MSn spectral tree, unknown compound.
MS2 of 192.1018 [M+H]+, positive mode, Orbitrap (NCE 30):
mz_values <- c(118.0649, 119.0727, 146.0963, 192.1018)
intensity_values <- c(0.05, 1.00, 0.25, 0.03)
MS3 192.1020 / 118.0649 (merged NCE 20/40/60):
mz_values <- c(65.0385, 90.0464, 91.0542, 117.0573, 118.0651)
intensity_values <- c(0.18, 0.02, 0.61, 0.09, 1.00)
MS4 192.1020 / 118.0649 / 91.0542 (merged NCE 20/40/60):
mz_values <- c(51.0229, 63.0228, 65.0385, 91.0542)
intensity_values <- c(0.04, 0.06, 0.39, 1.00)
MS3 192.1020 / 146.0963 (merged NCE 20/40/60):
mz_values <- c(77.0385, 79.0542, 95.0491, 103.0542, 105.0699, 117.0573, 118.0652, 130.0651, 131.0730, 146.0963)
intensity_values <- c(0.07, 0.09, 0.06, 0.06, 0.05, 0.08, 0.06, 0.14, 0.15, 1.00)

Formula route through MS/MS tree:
C11H14NO2+, minus C3H6O2 gives C8H8N+, minus CHN gives C7H7+
C11H14NO2+, minus CH2O2 gives C10H12N+
{"formula": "C11H13NO2", "smiles": "CC(C(=O)O)N1CCc2ccccc21"}
